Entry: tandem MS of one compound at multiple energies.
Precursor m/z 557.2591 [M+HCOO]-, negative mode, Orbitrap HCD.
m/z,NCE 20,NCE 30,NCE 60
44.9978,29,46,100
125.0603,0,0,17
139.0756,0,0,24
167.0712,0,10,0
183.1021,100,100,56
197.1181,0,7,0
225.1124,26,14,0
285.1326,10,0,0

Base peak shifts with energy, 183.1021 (C10H15O3-) first, then 44.9978 (CHO2-) at the top of the ramp.
Which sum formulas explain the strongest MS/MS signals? 225.1124 C12H17O4-, 183.1021 C10H15O3-, 167.0712 C9H11O3-, 139.0756 C8H11O2-, 125.0603 C7H9O2-, 44.9978 CHO2-
Elemental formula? C26H40O10
NP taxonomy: Terpenoids > Sesquiterpenoids
Structure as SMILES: CC(C)(O)C1CC=C(C(=O)OCC2OC(OC(=O)C3=CCC(C(C)(C)O)CC3)C(O)C(O)C2O)CC1
Library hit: Cuniloside B
Producer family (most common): Myrtaceae
